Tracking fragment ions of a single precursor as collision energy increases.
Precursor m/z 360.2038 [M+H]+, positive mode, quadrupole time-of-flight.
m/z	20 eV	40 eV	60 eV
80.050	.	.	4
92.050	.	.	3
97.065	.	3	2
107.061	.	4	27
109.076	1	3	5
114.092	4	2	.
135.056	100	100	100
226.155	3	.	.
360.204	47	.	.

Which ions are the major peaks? 135.056 C7H7N2O+, 107.061 C6H7N2+. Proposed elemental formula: C18H25N5O3. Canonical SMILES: C(C)(C)c1noc(C(NC(=O)Nc2cnccc2C)C2CCOCC2)n1.
